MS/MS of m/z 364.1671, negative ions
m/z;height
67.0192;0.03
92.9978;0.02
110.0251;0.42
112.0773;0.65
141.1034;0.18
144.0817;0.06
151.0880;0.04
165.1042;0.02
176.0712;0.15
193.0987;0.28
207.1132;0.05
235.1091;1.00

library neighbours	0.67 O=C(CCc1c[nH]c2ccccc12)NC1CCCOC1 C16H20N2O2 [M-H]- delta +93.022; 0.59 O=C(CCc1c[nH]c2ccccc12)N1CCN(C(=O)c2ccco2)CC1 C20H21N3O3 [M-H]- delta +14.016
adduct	[M-H]-
formula	C21H23N3O3
precursor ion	C21H22N3O3-
smiles	O=C(CCc1c[nH]c2ccccc12)NC1CCN(C(=O)c2ccco2)CC1
instrument	Bruker timsTOF Pro 2
collision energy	40 eV
ccs	185.2
